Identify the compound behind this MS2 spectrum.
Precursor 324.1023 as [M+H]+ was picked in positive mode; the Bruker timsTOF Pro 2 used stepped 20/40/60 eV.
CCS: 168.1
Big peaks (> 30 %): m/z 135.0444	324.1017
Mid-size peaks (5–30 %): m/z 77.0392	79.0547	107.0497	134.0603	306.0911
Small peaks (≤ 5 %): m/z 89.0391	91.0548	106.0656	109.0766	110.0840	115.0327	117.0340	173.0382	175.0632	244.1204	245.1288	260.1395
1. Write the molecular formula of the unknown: C14H17N3O4S
2. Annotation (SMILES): CCn1cc(S(=O)(=O)NCc2cccc(C(=O)O)c2)nc1C
